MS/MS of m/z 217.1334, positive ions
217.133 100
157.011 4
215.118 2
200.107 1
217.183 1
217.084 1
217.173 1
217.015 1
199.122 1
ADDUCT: [M+H]+
CANDIDATE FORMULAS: C13H16N2O (-0.6 ppm)
FORMULA: C13H16N2O
GROUPS: lactam, secondary amine, benzene ring, piperidine
SMILES: O=C1Nc2ccccc2CC12CCNCC2
INSTRUMENT: Orbitrap ID-X
COLLISION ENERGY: NCE 20%
